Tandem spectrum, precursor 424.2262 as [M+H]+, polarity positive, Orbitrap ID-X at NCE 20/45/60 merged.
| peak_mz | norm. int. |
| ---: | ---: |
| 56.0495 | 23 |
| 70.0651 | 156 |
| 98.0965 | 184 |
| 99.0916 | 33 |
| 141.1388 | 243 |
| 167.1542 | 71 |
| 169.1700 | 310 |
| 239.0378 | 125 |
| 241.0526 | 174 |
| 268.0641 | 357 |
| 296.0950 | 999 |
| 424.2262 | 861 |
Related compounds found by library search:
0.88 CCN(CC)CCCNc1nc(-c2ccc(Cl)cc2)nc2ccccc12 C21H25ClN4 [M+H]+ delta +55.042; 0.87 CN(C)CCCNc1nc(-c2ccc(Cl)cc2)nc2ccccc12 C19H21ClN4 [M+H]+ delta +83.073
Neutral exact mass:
423.2190
Predicted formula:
C24H30ClN5
Identify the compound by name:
2-(4-chlorophenyl)-N-[3-(4-propylpiperazin-1-yl)propyl]quinazolin-4-amine
Structure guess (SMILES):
CCCN1CCN(CCCNc2nc(-c3ccc(Cl)cc3)nc3ccccc23)CC1
